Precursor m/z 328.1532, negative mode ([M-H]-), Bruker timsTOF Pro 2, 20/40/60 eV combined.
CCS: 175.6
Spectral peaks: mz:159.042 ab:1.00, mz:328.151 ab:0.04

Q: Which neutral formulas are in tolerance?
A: C13H28ClNO6 (-0.1 ppm), C17H22F3NO2 (+0.6 ppm), C14H23F4NO3 (-2.8 ppm), C9H21F2N7O4 (-5.6 ppm), C10H25FN5O4P (-7.1 ppm); 39 CHNOPSFCl formulas within 10 ppm
Q: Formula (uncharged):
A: C17H22F3NO2
Q: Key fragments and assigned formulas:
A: 159.042 C8H6F3-
Q: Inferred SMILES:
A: CC1CC(CCNC(=O)Cc2cccc(C(F)(F)F)c2)CCO1
